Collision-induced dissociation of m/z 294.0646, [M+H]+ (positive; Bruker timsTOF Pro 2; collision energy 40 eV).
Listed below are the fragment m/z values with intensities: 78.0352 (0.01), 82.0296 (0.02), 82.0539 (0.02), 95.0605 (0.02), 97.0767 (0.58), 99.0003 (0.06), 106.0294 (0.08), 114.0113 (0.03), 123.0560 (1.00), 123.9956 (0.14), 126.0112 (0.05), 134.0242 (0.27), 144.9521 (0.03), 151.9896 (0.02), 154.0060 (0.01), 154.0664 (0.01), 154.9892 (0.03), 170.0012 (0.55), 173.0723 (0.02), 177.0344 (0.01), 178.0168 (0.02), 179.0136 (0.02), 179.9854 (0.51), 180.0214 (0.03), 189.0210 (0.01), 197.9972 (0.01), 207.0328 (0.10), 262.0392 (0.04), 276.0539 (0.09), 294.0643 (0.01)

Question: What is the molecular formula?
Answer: C13H12ClN3O3
Question: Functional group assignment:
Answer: carboxylic acid, amide, benzene ring, pyrazole, aryl chloride
Question: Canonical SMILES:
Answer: C(=O)(O)c1cc(NC(=O)c2cc(C)nn2C)ccc1Cl
